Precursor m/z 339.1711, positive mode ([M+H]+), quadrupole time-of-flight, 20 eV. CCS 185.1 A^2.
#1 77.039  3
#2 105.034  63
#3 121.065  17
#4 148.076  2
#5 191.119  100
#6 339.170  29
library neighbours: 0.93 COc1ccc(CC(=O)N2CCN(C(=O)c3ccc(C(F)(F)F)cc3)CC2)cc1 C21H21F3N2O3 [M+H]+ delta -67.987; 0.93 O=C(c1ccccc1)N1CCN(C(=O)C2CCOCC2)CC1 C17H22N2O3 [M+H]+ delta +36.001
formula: C20H22N2O3
smiles: COc1ccc(CC(=O)N2CCN(C(=O)c3ccccc3)CC2)cc1
